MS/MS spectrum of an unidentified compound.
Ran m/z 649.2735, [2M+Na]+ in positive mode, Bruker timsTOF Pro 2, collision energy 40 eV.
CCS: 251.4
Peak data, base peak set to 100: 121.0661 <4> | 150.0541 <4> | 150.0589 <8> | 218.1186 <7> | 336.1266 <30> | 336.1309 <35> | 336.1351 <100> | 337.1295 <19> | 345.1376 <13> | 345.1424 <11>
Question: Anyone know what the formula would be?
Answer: C17H19N3O3
Question: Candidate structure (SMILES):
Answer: CNC(=O)C(NC(=O)Cn1ccc(C)cc1=O)c1ccccc1
